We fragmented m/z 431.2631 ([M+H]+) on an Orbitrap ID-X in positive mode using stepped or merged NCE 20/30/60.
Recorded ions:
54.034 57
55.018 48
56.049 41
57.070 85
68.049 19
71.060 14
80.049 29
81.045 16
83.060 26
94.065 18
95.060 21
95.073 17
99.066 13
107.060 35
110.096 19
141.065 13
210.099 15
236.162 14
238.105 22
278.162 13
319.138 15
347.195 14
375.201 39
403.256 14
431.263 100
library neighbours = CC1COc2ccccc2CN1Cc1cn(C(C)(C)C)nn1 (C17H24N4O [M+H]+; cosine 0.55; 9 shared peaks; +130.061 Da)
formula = C19H30N10O2
fragments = 375.201 C15H23N10O2+, 319.138 C11H15N10O2+, 238.105 C8H12N7O2+, 236.162 C10H18N7+, 107.060 C6H7N2+, 95.060 C5H7N2+, 81.045 C4H5N2+, 57.070 C4H9+
smiles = C(c1cn(C(C)(C)C)nn1)N(Cc1cn(CC(=O)O)nn1)Cc1cn(C(C)(C)C)nn1
name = BTTAA
